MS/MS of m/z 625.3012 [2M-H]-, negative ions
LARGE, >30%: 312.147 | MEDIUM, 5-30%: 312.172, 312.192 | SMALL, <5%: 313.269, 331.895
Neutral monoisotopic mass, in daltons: 313.1539. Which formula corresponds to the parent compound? C16H19N5O2. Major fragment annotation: 312.147 C16H18N5O2-. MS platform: Bruker timsTOF Pro 2. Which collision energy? 40 eV. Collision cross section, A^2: 288.3.
